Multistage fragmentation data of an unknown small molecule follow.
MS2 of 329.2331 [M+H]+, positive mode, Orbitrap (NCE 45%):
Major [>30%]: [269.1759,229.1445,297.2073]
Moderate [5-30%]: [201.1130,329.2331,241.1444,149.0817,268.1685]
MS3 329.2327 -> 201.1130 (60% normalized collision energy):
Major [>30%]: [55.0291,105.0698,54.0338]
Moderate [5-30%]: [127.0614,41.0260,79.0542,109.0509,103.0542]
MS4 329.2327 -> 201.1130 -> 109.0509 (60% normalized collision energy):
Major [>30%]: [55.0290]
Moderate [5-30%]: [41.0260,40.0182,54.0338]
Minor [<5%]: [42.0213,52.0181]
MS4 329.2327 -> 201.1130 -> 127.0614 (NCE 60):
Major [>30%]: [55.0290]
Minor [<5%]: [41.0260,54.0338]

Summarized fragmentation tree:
C19H29N4O+ -(C8H16O)-> C11H13N4+ -(C7H8)-> C4H5N4+
Suggest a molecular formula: C19H28N4O. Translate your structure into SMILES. CCn1c(Cc2ccccc2C)nnc1N1CCCC(C)(OC)C1.
